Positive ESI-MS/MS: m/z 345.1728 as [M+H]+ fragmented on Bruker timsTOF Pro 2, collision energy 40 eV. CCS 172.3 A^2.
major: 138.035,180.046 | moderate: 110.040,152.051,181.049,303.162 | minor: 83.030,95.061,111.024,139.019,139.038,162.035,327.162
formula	C18H21FN4O2
smiles	CC(=O)Nc1ccc(F)c(C(=O)N2CCC(Cc3cnn(C)c3)C2)c1
